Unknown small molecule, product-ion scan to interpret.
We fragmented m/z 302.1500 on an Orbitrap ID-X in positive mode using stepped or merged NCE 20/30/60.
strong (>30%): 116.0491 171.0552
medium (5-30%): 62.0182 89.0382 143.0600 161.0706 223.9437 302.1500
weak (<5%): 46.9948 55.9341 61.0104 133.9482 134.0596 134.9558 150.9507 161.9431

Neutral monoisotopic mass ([M+H]+): 302.1500 - 1.0073 = 301.1427 Da
Of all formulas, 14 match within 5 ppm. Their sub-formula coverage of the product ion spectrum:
C16H19N3O3 +0.3 ppm, 80%
C8H21ClFN7O2 -0.7 ppm, 50%
C8H23N5O5S +2.4 ppm, 61%
We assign C16H19N3O3, which fits the MS/MS peaks best (+0.3 ppm; RDBE = 9).
Peak-by-peak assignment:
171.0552 C10H7N2O+, loss of C6H13NO2
143.0600 C9H7N2+, loss of C7H13NO3
134.0596 C8H8NO+, loss of C8H12N2O2
116.0491 C8H6N+, loss of C8H14N2O3
89.0382 C7H5+, loss of C9H15N3O3
Candidate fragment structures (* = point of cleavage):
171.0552 *C(=O)c1ccc(-c2cn[nH]c2)cc1
143.0600 *c1ccc(-c2cn[nH]c2)cc1
Compound: CC1COC(CO)CN1C(=O)c1ccc(-c2cn[nH]c2)cc1; Formula: C16H19N3O3
